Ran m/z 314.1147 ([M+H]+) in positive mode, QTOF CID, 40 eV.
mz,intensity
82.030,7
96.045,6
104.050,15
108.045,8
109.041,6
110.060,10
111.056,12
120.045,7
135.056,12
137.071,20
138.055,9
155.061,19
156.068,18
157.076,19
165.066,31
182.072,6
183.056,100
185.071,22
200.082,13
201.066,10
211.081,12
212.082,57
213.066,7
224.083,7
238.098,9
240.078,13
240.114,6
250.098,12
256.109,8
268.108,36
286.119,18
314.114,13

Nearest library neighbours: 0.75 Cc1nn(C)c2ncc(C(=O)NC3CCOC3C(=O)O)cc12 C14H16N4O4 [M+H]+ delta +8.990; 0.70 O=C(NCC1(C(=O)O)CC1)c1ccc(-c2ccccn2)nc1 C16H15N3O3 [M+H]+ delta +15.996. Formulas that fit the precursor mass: C19H14F3N (-1.3 ppm), C16H15N3O4 (+3.7 ppm), C11H24ClN3OS2 (+8.0 ppm); 45 CHNOPSFCl formulas within 10 ppm. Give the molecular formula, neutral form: C16H15N3O4. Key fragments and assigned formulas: 286.119 C15H16N3O3+, 268.108 C15H14N3O2+, 212.082 C12H10N3O+, 185.071 C11H9N2O+, 183.056 C11H7N2O+, 157.076 C10H9N2+, 156.068 C10H8N2+, 155.061 C10H7N2+. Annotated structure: n1cc(C(=O)NC2CCOC2C(=O)O)cnc1-c1ccccc1. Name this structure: rac-(2R,3S)-3-(2-phenylpyrimidine-5-amido)oxolane-2-carboxylic acid.
